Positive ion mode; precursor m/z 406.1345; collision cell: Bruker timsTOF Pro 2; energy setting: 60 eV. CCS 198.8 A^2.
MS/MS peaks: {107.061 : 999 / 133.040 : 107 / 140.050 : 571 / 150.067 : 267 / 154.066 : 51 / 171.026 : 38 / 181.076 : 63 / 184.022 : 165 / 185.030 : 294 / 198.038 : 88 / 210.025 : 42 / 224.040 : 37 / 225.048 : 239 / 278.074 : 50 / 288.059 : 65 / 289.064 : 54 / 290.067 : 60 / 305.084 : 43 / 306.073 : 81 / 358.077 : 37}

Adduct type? [M+H]+. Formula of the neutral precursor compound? C21H19N5O2S. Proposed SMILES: COCc1nc(N2Cc3nc(C)nc(O)c3C2)c2c(-c3ccccc3)csc2n1.
